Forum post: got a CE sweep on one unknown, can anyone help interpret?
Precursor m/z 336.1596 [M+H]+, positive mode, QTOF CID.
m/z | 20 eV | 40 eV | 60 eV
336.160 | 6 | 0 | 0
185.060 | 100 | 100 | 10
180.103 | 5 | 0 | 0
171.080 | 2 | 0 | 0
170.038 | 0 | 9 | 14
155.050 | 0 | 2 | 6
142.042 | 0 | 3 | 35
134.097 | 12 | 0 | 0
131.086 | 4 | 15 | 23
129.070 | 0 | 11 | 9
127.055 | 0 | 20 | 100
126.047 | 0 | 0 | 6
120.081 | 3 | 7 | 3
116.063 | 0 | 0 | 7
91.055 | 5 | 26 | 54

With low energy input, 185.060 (C12H9O2+) is the prominent product ion; with high energy input, 127.055 (C10H7+) is.
FRAGMENTS: 185.060 C12H9O2+; 170.038 C11H6O2+; 142.042 C10H6O+; 134.097 C9H12N+; 131.086 C10H11+; 129.070 C10H9+; 127.055 C10H7+; 91.055 C7H7+
FORMULA: C21H21NO3
NAME: N-benzyl-N-(2-hydroxyethyl)-3-methoxynaphthalene-2-carboxamide
SMILES: COc1cc2ccccc2cc1C(=O)N(CCO)Cc1ccccc1
